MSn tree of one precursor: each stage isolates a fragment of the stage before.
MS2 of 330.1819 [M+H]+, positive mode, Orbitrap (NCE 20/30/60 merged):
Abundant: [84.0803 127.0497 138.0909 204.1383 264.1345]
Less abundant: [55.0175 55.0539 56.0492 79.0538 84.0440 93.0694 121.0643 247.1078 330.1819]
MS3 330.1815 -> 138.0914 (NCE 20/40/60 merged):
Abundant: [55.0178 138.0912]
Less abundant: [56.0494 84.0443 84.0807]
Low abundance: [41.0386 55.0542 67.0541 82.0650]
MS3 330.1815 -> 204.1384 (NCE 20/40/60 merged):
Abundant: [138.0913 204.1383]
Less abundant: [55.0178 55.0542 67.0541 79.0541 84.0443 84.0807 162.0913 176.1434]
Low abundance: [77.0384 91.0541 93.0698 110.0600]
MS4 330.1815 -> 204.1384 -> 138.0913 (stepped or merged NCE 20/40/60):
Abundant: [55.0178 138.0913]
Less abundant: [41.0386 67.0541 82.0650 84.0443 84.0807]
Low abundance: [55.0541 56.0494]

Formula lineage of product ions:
C18H24N3O3+ -(C10H12N2O2)-> C8H12NO+
C18H24N3O3+ -(C5H6N2O2)-> C13H18NO+ -(C5H6)-> C8H12NO+
{"formula": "C18H23N3O3", "name": "2-[(1-{bicyclo[2.2.1]hept-5-ene-2-carbonyl}piperidin-4-yl)oxy]-5-methoxypyrimidine", "smiles": "O=C(C1CC2C=CC1C2)N1CCC(Oc2ncc(OC)cn2)CC1"}
